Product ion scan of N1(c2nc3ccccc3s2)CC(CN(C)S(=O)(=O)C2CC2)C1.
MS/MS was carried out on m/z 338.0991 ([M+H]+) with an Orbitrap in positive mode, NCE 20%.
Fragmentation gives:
x 163.032, rel 8, annotation C8H7N2S+ | x 189.048, rel 9, annotation C10H9N2S+ | x 338.099, rel 100, annotation C15H20N3O2S2+
